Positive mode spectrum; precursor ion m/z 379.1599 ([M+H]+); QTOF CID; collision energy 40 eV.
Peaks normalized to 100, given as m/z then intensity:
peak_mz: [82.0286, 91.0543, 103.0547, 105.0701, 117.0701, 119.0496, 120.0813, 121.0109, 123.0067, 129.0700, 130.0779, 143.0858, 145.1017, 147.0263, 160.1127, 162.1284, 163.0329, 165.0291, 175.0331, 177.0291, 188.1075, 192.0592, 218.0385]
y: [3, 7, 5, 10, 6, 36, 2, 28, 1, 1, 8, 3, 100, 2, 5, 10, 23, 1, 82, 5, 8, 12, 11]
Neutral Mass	378.1514
Fragments	218.0385 C10H8N3OS+; 192.0592 C9H10N3S+; 188.1075 C12H14NO+; 175.0331 C9H7N2S+; 163.0329 C8H7N2S+; 162.1284 C11H16N+; 145.1017 C11H13+; 105.0701 C8H9+
Diagnostic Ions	91.0543 = benzyl/tropylium
Formula	C21H22N4OS
Smiles	c1(-c2nnc(CNC(=O)N3CCCC3c3cccc(C)c3)s2)ccccc1
